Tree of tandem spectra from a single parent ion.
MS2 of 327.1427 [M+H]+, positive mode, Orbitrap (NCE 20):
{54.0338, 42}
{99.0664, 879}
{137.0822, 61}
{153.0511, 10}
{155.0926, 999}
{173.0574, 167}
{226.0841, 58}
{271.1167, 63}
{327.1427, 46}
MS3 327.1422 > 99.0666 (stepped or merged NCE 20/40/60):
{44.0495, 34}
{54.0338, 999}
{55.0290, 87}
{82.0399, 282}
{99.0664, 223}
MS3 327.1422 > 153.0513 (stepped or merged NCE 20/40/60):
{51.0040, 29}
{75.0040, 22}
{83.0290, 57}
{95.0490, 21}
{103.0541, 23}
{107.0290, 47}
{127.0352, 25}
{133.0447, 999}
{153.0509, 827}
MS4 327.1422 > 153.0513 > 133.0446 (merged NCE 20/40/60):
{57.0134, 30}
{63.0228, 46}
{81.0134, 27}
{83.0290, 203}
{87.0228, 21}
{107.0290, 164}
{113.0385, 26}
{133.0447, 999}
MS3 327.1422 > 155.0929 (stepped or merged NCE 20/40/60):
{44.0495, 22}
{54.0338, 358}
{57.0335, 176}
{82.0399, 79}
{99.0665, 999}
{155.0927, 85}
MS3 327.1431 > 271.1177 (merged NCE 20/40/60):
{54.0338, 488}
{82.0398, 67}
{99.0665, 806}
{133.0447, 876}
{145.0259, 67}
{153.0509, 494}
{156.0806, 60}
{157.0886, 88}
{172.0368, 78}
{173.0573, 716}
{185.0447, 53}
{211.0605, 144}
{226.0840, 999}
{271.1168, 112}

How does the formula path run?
C15H18F3N4O+ -(C12H11F3O)-> C3H7N4+
C15H18F3N4O+ -(C6H11FN4O)-> C9H7F2+ -(FH)-> C9H6F+
C15H18F3N4O+ -(C9H7F3)-> C6H11N4O+
C15H18F3N4O+ -(C3H4O)-> C12H14F3N4+
Composition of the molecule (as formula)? C15H17F3N4O. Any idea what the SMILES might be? CCC(=O)NCc1cn(C(C)c2ccc(C(F)(F)F)cc2)nn1.
